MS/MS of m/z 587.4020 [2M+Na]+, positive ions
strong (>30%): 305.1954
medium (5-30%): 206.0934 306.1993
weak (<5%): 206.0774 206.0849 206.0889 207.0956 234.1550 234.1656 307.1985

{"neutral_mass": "282.2056", "formula": "C14H26N4O2", "fragments": "305.1954 C14H26N4NaO2+", "groups": "urea; pyrrolidine", "smiles": "C=C(C)CN(CC)C(=O)NC1CCN(C(=O)NCC)C1", "instrument": "Bruker timsTOF Pro 2", "collision_energy": "40 eV", "ccs": "239.2"}
